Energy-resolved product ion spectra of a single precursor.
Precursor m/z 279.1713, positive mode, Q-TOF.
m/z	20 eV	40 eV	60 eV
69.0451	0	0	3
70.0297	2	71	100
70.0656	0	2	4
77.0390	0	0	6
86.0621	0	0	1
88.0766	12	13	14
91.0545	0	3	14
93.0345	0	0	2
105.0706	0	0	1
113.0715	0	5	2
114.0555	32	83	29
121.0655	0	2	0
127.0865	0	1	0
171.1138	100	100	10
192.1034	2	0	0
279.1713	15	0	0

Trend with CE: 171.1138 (C8H15N2O2+) dominant early, 70.0297 (C3H4NO+) dominant late.
adduct: [M+H]+
fragments: 171.1138 C8H15N2O2+; 114.0555 C5H8NO2+; 91.0545 C7H7+; 88.0766 C4H10NO+; 70.0297 C3H4NO+
formula: C15H22N2O3
smiles: Cc1cccc(OCC(C)NC(=O)N2CCOCC2)c1
